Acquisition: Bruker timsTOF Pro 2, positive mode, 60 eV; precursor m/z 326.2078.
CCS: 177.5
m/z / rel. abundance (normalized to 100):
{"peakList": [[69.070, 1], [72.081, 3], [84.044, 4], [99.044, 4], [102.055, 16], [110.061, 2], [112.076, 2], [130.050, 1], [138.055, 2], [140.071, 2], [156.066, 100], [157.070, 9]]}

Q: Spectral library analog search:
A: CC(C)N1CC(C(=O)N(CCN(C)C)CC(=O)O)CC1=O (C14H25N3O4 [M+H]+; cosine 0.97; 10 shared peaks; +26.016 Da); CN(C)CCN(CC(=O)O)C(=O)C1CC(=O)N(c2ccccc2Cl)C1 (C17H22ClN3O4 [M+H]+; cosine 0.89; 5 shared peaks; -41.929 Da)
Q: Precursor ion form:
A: [M+H]+
Q: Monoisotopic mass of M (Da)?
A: 325.2002
Q: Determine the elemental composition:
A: C16H27N3O4
Q: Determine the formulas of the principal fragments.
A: 156.066 C7H10NO3+; 102.055 C4H8NO2+; 99.044 C5H7O2+; 84.044 C4H6NO+
Q: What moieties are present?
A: carboxylic acid; amide; lactam; tertiary amine
Q: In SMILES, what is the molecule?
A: CN(C)CCN(CC(=O)O)C(=O)C1CC(=O)N(C2CCCC2)C1
